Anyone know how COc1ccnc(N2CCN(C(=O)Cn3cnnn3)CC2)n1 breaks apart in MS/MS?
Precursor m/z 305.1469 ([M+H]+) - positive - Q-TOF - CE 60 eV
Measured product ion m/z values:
strong (>30%): 83.0603 109.0396 152.0815
medium (5-30%): 82.0285 107.0480 126.0670 138.0669 150.0669
Ion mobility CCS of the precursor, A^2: 159.7
